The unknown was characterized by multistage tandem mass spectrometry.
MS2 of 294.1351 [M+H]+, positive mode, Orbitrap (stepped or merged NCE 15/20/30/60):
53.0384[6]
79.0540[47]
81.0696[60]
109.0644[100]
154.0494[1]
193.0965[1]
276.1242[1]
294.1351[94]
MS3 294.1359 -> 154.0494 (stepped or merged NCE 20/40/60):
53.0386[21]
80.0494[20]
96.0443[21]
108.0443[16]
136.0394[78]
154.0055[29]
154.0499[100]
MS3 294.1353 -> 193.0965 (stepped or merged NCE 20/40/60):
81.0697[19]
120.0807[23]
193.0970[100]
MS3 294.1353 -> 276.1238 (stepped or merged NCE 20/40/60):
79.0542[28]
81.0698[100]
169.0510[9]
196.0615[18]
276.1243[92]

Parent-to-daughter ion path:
C16H16N5O+ -(H2O)-> C16H14N5+
Formula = C16H15N5O
Smiles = CC1=C(C(=O)Nc2cnn(-c3ncccc3C#N)c2)CCC1
